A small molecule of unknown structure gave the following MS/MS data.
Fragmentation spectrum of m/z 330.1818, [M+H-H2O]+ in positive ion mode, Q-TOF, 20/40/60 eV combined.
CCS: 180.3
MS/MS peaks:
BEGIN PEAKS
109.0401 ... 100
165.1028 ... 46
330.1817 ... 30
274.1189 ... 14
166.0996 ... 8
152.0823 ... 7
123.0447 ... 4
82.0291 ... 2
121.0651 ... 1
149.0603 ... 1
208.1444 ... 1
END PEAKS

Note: [M+H-H2O]+ assumed; M = 330.1818 + 17.0033 = 347.1851 Da.
35 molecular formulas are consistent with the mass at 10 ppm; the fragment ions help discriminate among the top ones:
C11H25N9O2S -0.3 ppm, 100%
C18H25N3O4 +1.7 ppm, 100%
C13H26ClN7O2 +4.1 ppm, 100%
C12H26N7O3P +4.6 ppm, 100%
C11H22FN9O3 +6.1 ppm, 100%
Coverage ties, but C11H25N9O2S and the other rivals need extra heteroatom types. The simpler C18H25N3O4 is right (+1.7 ppm; RDBE 8).
Fragment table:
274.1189 C14H16N3O3+, loss of C4H8
166.0996 C8H12N3O+, loss of C10H12O2
152.0823 C7H10N3O+, loss of C11H14O2
123.0447 C7H7O2+, loss of C11H17N3O
109.0401 C5H5N2O+, loss of C13H19NO2
Verdict: CCOC(=O)N1CCN(C(=O)CNC(=O)c2cc(C)cc(C)c2)CC1 (formula C18H25N3O4).
Isomeric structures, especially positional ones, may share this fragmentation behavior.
